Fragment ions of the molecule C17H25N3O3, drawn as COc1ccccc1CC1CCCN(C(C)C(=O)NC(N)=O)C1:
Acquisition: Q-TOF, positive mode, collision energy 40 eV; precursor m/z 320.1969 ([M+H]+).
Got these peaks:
strong (>30%): 232.171 [C15H22NO+]
medium (5-30%): 72.081 [C4H10N+] 121.065 [C8H9O+]
weak (<5%): 91.055 [C7H7+] 110.097 [C7H12N+] 147.081 [C10H11O+]
